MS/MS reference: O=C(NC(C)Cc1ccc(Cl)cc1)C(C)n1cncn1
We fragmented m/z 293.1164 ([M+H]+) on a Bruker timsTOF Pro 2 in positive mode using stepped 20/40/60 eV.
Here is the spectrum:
strong (>30%): 125.0157 [C7H6Cl+] 293.1174 [C14H18ClN4O+]
medium (5-30%): 153.0471 [C9H10Cl+] 179.0629 196.0893 [C11H15ClN+] 224.0843 [C12H15ClNO+]
weak (<5%): 70.0408 [C2H4N3+] 89.0394 [C7H5+]
CCS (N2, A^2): 160.8
